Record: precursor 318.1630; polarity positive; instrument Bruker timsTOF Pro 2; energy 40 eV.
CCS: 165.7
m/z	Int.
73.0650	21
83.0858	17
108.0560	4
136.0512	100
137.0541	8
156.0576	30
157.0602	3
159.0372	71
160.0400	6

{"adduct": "[M+H]+", "candidate_formulas": "C14H21F2N3O3 (+2.0 ppm), C11H26Cl2FN5 (+2.5 ppm), C18H24NO2P (+4.0 ppm), C11H25F2N3O3S (-8.7 ppm); 31 CHNOPSFCl formulas within 10 ppm", "formula": "C14H21F2N3O3", "smiles": "COC(=O)C(C)(C)C(C)(C)NC(=O)c1cnn(C)c1C(F)F"}
